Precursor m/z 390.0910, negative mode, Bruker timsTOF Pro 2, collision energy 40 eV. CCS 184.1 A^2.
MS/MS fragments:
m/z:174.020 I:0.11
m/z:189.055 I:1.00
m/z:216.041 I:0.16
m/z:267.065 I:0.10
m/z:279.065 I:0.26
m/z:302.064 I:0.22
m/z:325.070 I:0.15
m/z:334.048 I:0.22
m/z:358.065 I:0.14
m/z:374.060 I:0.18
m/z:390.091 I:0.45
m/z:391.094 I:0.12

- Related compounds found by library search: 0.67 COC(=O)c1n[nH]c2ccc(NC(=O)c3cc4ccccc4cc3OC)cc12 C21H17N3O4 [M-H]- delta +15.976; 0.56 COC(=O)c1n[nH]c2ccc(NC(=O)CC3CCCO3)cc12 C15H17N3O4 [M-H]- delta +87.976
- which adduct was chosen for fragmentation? [M-H]-
- Candidate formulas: C13H21N5O5S2 (-0.3 ppm), C19H19FNO5P (-0.5 ppm), C18H15F2N3O5 (+0.8 ppm), C18H15F6NO2 (-6.2 ppm); 159 CHNOPSFCl formulas within 10 ppm
- Proposed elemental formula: C18H15F2N3O5
- Resolved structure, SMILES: O(C)c1cc(C(=O)Nc2ccc3[nH]nc(C(=O)OC)c3c2)ccc1OC(F)F
